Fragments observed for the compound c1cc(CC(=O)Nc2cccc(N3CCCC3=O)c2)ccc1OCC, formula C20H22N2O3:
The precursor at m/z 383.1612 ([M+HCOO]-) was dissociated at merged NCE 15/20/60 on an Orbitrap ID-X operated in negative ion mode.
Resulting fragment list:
DOMINANT [30-100%]: 44.9976,106.0418,337.1557
INTERMEDIATE [5-30%]: 145.0262,347.1013
MINOR [0-5%]: 173.0709,175.0866,201.0660
